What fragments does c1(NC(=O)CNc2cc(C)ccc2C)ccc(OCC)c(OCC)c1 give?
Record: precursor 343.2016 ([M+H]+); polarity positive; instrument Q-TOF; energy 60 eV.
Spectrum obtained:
Product m/z, RA, ion
77.0390, 201, C6H5+
79.0546, 238, 
91.0546, 109, C7H7+
92.0519, 36, 
103.0546, 162, C8H7+
105.0704, 633, C8H9+
107.0850, 93, C8H11+
108.0448, 26, 
117.0649, 25, 
118.0661, 39, C8H8N+
119.0734, 87, C8H9N+
132.0812, 28, C9H10N+
134.0970, 999, C9H12N+
